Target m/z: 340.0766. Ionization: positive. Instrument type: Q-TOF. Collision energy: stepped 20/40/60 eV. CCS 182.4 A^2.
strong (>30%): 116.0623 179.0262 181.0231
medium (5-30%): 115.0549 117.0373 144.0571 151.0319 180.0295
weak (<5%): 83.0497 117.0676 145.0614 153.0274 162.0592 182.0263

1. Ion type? [M+H]+
2. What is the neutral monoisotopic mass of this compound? 339.0696
3. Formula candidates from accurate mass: C16H18ClNO3S (-0.8 ppm), C14H14FN3O4S (+1.2 ppm), C10H19ClN5O2PS (+2.3 ppm), C12H11F2N7OS (-6.1 ppm); 91 CHNOPSFCl formulas within 10 ppm
4. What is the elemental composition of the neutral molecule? C16H18ClNO3S
5. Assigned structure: CC(NC(=O)C1(O)CCSCC1)c1cc2cc(Cl)ccc2o1
